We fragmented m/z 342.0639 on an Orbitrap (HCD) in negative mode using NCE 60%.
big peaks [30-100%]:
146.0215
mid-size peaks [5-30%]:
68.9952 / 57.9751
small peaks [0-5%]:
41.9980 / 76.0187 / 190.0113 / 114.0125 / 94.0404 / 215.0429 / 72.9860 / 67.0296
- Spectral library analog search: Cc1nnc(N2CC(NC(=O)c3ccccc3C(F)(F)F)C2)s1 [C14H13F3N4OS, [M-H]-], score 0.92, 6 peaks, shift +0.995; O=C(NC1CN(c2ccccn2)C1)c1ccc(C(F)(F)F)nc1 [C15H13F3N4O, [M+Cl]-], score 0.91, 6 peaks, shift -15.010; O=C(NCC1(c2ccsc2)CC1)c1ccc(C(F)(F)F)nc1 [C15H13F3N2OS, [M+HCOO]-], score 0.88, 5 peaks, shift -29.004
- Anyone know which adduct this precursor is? [M-H]-
- Formulas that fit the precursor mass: C13H12F3N5OS (-0.8 ppm), C12H19F2NO4S2 (-3.4 ppm), C9H15ClFN5O6 (+4.9 ppm); 46 CHNOPSFCl formulas within 5 ppm
- What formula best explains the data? C13H12F3N5OS
- Anything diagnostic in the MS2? 41.9980 = cyanate
- Annotated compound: N-[1-(5-Methyl-1,3,4-thiadiazol-2-yl)azetidin-3-yl]-6-(trifluoromethyl)pyridine-3-carboxamide
- Tentative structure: s1c(C)nnc1N1CC(NC(=O)c2ccc(C(F)(F)F)nc2)C1
